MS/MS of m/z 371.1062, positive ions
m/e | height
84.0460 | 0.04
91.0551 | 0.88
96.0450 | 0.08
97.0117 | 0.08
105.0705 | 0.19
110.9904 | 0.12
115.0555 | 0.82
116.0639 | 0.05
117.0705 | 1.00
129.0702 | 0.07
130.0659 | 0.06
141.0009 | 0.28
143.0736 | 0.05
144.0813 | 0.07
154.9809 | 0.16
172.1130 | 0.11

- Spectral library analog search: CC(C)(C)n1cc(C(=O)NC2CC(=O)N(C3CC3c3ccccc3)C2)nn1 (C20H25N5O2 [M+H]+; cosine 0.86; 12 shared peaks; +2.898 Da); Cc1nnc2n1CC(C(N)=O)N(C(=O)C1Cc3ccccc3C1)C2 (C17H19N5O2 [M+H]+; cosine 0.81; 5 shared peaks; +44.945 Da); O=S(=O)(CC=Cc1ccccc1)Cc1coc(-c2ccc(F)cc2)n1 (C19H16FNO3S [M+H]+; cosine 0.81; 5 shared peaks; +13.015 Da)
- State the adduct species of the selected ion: [M+H]+
- what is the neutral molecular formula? C19H18N2O4S
- Annotated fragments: 172.1130 C12H14N+, 154.9809 C6H3O3S+, 141.0009 C6H5O2S+, 117.0705 C9H9+, 115.0555 C9H7+, 110.9904 C5H3OS+, 105.0705 C8H9+, 91.0551 C7H7+
- What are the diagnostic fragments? 91.0551 = benzyl/tropylium
- Enter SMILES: O=C(O)c1ccc(C(=O)NC2CC(=O)N(C3CC3c3ccccc3)C2)s1
- Instrument: Bruker timsTOF Pro 2
- Collision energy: 60 eV
- CCS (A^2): 193.1
